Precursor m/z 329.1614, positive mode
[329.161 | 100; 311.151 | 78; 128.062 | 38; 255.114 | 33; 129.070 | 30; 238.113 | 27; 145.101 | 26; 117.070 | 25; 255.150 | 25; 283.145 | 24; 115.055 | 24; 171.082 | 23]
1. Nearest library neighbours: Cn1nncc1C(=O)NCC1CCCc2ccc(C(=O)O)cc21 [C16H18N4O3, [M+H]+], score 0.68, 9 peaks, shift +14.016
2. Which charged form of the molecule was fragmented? [M+H]+
3. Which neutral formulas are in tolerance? C10H26ClN6O2P (-0.7 ppm), C17H20N4O3 (+1.8 ppm), C10H17FN10O2 (+6.5 ppm), C10H25N4O6P (+9.0 ppm); 45 CHNOPSFCl formulas within 10 ppm
4. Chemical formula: C17H20N4O3
5. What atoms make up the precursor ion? C17H21N4O3+
6. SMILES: CCn1nncc1C(=O)NCC1CCCc2ccc(C(=O)O)cc21
7. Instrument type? Bruker timsTOF Pro 2
8. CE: stepped 20/40/60 eV
9. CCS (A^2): 176.9
